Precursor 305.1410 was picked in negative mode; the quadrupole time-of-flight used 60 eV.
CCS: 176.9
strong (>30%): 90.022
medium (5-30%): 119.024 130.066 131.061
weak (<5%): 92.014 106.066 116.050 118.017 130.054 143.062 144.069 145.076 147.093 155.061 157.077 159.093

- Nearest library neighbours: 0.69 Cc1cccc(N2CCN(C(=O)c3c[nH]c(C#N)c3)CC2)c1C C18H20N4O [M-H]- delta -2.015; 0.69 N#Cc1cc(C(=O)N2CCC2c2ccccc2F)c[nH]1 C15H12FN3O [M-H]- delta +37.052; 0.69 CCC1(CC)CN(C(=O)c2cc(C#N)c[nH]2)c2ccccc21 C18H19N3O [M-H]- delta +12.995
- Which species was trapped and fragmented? [M-H]-
- What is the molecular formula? C18H18N4O
- Assign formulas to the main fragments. 157.077 C10H9N2-, 145.076 C9H9N2-, 144.069 C9H8N2-, 130.066 C9H8N-, 119.024 C6H3N2O-, 106.066 C7H8N-, 90.022 C5H2N2-
- Detected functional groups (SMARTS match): amide; aniline nitrogen; nitrile; benzene ring
- Best-matching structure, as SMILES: Cc1cccc2c1N(C1CC1)CCN2C(=O)c1c[nH]c(C#N)c1
